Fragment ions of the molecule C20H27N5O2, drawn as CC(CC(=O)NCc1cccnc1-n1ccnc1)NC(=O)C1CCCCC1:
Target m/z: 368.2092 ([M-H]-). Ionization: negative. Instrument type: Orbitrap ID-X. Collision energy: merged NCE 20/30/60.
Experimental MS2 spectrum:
	(67.0296, 100) C3H3N2-
	(368.2092, 94) C20H26N5O2-
	(172.0874, 46) C10H10N3-
	(144.0561, 14) C8H6N3-
	(131.0609, 14) C8H7N2-
	(126.0919, 13) C7H12NO-
	(93.0453, 9) C5H5N2-
	(41.9981, 9) CNO-
	(241.1089, 7) C13H13N4O-
	(50.0031, 7) C3N-
	(258.1354, 5) C13H16N5O-
	(121.0766, 4) C7H9N2-
	(117.0453, 3) C7H5N2-
